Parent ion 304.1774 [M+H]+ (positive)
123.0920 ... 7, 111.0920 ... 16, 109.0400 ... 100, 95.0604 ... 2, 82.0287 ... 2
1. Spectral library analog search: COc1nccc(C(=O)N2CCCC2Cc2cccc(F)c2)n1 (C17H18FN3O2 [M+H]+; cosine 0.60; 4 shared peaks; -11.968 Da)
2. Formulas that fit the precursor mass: C10H24F3N5S (-1.1 ppm), C15H21N5O2 (+2.0 ppm), C10H21F4N5O (+6.3 ppm); 14 CHNOPSFCl formulas within 10 ppm
3. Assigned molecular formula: C15H21N5O2
4. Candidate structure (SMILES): Cc1nn(C)c(C)c1C1OCCC1NC(=O)c1ccnn1C
5. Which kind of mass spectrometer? Bruker timsTOF Pro 2
6. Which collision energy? 60 eV
7. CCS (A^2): 172.7
